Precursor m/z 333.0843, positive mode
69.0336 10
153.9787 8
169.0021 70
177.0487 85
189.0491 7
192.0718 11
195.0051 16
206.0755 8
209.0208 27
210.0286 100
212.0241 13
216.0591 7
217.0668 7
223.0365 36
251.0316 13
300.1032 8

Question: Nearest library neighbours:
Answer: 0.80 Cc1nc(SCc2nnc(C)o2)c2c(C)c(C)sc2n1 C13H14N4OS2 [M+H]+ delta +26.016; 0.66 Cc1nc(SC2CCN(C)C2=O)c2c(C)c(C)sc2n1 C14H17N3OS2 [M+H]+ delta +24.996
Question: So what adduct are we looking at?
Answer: [M+H]+
Question: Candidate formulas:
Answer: C11H13FN4O7 (+0.6 ppm), C15H16N4OS2 (+1.4 ppm), C15H19ClFO3P (+7.8 ppm), C13H26Cl2OS2 (-9.6 ppm); 92 CHNOPSFCl formulas within 10 ppm
Question: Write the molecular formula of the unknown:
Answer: C15H16N4OS2
Question: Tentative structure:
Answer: Cc1nc(SCc2nnc(C3CC3)o2)c2c(C)c(C)sc2n1
Question: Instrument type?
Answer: Bruker timsTOF Pro 2
Question: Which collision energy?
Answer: 40 eV
Question: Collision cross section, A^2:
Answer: 177.5
